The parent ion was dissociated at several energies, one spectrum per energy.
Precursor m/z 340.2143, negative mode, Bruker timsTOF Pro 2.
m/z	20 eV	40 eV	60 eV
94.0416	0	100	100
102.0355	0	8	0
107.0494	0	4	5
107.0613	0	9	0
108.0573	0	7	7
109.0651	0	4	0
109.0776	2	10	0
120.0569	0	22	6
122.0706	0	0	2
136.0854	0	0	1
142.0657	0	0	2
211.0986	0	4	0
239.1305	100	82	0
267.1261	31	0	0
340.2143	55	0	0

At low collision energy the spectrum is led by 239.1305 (C14H15N4-); at high energy, 94.0416 (C4H4N3-) takes over.
Name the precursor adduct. [M-H]-
Formula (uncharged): C19H27N5O
Propose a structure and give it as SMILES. N1(C(C(=O)N(CC)CC)c2ccccc2)CCC(c2nnc[nH]2)CC1
